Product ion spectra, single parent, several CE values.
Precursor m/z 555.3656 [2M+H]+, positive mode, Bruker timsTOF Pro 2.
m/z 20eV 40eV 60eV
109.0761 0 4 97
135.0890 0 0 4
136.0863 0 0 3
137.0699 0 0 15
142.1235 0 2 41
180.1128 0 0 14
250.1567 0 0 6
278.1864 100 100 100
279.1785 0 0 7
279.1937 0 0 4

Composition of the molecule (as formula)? C15H23N3O2
Annotation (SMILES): Cc1n[nH]c(C)c1CC(=O)N1CCOCC1C1CCC1
